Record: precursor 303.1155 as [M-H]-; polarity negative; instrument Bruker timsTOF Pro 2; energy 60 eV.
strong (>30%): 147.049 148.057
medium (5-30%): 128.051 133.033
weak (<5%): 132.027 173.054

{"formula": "C16H17FN2O3", "smiles": "Cc1ccc(F)c2[nH]c(C(=O)N3CCC(C)(C(=O)O)C3)cc12"}
